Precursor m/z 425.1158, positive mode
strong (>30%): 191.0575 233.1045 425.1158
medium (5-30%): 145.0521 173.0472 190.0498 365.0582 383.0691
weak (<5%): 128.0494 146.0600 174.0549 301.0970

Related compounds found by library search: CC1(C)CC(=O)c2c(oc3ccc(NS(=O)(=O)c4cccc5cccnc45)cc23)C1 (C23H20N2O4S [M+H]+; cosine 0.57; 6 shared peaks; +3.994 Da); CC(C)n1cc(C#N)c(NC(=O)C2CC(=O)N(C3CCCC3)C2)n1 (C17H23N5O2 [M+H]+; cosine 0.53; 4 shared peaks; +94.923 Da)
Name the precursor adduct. [M+H]+
Neutral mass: 424.1093
Possible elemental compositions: C22H20N2O5S (-1.8 ppm), C11H22F2N4O9S (+2.3 ppm), C23H16N6OS (-5.0 ppm); 132 CHNOPSFCl formulas within 5 ppm
Top-ranked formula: C22H20N2O5S
Write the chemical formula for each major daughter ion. 383.0691 C19H15N2O5S+, 233.1045 C13H15NO3+, 191.0575 C10H9NO3+
Please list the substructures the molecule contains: ester; aniline nitrogen; sulfonamide; benzene ring; pyridine; furan
Which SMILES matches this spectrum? Cc1oc2ccc(NS(=O)(=O)c3cccc4cccnc34)cc2c1C(=O)OC(C)C
MS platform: Orbitrap ID-X
Which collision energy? NCE 20/30/60 merged
